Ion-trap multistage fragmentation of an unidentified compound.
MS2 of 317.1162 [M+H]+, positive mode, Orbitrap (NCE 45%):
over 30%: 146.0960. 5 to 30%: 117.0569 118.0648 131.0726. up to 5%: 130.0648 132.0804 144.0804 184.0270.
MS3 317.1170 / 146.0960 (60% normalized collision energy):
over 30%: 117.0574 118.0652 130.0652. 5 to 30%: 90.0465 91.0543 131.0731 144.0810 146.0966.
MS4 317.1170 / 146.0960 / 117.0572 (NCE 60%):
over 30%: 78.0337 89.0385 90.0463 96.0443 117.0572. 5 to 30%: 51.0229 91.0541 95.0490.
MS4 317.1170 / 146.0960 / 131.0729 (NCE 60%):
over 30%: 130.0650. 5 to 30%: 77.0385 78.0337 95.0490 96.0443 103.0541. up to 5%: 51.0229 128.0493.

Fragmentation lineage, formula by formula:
C16H18ClN4O+, minus C6H6ClN3O gives C10H12N+, minus C2H5 gives C8H7N+
C16H18ClN4O+, minus C6H6ClN3O gives C10H12N+, minus CH3 gives C9H9N+
Q: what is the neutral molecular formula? C16H17ClN4O
Structure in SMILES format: c1ccnc(C2CCN(c3ncc(C(N)=O)cc3Cl)CC2)c1
